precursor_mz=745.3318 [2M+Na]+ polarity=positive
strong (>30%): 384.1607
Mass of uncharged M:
361.1712
What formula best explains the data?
C20H27NO3S
Best-matching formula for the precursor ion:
C40H54N2NaO6S2+
Instrument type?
Bruker timsTOF Pro 2
Which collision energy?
40 eV
CCS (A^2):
275.1
